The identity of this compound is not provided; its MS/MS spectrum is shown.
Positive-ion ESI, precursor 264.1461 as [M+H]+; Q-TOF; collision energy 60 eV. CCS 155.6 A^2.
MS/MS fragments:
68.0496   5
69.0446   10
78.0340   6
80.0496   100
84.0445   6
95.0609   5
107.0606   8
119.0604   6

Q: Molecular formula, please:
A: C12H17N5O2
Q: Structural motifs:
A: methoxy; tertiary amine; pyrrolidine; imidazole
Q: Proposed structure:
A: n1oc(CN2CC(OC)CC2c2ncc[nH]2)nc1C
